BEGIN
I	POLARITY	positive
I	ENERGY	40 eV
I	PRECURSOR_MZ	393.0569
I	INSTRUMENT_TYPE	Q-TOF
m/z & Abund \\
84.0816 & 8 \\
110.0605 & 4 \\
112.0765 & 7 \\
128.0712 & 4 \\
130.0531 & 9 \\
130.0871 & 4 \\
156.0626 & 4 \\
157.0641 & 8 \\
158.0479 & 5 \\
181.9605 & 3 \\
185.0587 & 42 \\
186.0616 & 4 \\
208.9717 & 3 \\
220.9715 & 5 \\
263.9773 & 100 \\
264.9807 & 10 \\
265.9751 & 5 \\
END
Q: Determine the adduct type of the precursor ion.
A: [M+H]+
Q: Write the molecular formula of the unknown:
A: C16H17BrN4O3
Q: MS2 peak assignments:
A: 263.9773 C10H7BrN3O+, 220.9715 C9H6BrN2+, 130.0871 C6H12NO2+, 112.0765 C6H10NO+, 84.0816 C5H10N+
Q: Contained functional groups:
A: carboxylic acid; urea; benzene ring; piperidine; pyrazole; aryl bromide
Q: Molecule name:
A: 1-{[1-(2-bromophenyl)-1H-pyrazol-4-yl]carbamoyl}piperidine-4-carboxylic acid
Q: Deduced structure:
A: O=C(O)C1CCN(C(=O)Nc2cnn(-c3ccccc3Br)c2)CC1
